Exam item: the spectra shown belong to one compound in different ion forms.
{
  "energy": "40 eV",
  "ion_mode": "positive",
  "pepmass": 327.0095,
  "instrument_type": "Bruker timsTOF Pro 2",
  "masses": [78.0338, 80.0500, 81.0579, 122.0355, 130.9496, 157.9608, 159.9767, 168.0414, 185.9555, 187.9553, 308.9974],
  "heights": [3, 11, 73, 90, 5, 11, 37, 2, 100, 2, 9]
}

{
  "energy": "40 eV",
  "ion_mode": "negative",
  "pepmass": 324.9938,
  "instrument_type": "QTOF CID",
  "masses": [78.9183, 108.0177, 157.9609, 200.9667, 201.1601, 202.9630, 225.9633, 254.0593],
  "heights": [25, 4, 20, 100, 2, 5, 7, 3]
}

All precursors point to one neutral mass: 326.0022 from 327.0095 as [M+H]+, 326.0011 from 324.9938 as [M-H]-.
Anyone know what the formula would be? C11H11BrN4O3
Peak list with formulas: from the [M+H]+ precursor, 185.9555 C6H5BrNO+; 159.9767 C5H7BrN+; 122.0355 C5H4N3O+; 81.0579 C5H7N+; 80.0500 C5H6N+
Structure, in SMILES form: Cn1cc(Br)cc1C(=O)Nc1ccn(CC(=O)O)n1
